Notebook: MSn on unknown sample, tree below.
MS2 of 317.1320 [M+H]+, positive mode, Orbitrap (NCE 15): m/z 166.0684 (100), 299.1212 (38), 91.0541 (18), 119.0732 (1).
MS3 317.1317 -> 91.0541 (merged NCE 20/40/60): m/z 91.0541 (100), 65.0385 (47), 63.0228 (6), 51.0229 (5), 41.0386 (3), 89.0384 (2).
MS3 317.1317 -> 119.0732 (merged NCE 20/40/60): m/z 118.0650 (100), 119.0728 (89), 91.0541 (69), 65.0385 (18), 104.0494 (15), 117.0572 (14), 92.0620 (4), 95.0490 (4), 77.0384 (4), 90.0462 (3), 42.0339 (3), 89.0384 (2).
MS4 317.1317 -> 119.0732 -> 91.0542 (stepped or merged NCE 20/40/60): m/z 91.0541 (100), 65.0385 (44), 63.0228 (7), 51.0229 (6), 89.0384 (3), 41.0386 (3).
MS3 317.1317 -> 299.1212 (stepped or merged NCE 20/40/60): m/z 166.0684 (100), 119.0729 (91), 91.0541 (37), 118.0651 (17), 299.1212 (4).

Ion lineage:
C17H21N2O2S+ -(C10H14N2O2S)-> C7H7+
C17H21N2O2S+ -(C9H12NO2S)-> C8H9N+ -(CH2N)-> C7H7+
C17H21N2O2S+ -(H2O)-> C17H19N2OS+
Formula	C17H20N2O2S
Smiles	CSc1ccc(C(O)CNC(=O)NCc2ccccc2)cc1
